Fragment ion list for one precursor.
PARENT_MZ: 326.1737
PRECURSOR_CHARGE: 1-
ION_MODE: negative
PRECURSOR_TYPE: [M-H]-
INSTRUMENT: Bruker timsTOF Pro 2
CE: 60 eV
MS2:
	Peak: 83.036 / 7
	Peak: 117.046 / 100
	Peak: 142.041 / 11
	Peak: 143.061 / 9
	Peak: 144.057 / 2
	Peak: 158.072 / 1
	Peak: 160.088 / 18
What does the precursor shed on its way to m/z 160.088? C7H10N4O. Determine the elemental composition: C16H21N7O. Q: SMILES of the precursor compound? CC(NC(=O)Cn1cnc(N)n1)c1nc2ccccc2n1C(C)C.
